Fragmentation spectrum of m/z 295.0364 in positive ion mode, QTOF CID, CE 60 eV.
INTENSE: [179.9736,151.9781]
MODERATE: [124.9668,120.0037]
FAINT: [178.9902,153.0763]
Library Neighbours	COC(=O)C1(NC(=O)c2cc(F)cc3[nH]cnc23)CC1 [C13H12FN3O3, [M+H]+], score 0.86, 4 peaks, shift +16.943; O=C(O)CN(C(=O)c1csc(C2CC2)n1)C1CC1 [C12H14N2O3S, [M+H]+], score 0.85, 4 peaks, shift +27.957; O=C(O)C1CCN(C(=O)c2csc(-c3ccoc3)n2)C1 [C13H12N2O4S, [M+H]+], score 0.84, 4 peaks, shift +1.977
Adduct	[M+H]+
Candidate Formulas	C10H9F3N2O3S (+1.8 ppm), C13H11FN2OS2 (-1.9 ppm), C20H6O3 (-8.7 ppm), C11H8FN4O3P (-9.1 ppm); 73 CHNOPSFCl formulas within 10 ppm
Formula	C10H9F3N2O3S
Fragments	179.9736 C5HF3NOS+; 178.9902 C7H3N2O2S+; 151.9781 C4HF3NS+
Smiles	O=C(NCC1(C(=O)O)CC1)c1ncsc1C(F)(F)F
